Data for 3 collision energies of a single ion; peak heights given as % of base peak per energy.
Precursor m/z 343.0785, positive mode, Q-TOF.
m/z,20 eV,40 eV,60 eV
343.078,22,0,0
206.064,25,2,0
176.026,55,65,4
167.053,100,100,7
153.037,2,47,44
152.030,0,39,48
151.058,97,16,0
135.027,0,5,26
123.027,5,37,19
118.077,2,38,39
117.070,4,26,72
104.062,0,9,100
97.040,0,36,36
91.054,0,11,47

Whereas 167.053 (C9H11OS+) is the most intense fragment under gentle conditions, 104.062 (C8H8+) prevails under harsh ones.
Adduct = [M+H]+
Formula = C14H18N2O4S2
Smiles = CC(C)c1ccc(S(=O)Cc2nc(CS(C)(=O)=O)no2)cc1
